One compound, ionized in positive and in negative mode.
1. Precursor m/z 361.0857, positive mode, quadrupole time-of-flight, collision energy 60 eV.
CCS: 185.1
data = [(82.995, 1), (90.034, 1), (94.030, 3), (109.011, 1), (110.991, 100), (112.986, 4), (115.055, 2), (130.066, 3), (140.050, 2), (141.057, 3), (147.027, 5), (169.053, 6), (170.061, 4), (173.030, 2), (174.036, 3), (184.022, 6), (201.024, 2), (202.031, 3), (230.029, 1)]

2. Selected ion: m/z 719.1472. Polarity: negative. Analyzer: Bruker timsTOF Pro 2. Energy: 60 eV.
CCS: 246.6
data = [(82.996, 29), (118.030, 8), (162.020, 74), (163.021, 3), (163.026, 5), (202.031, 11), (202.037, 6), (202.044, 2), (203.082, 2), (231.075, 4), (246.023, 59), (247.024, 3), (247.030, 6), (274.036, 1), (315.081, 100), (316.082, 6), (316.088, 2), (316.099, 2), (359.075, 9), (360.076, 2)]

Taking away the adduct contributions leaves 360.0784 from 361.0857 as [M+H]+, 360.0772 from 719.1472 as [2M-H]-.
formula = C17H16N2O5S
fragments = from the [2M-H]- precursor, 315.081 C16H15N2O3S-; 118.030 C7H4NO-; 82.996 C4H3S-
smiles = O=C(Nc1cccc(C(=O)N2CCOCC2C(=O)O)c1)c1cccs1
